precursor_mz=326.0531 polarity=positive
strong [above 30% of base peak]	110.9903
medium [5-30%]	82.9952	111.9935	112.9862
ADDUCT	[M+H]+
FORMULA	C14H13ClFN3OS
SMILES	O=C(c1ccsc1)N1CCN(c2ncc(Cl)cc2F)CC1
INSTRUMENT	Bruker timsTOF Pro 2
COLLISION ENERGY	40 eV
CCS	168.3
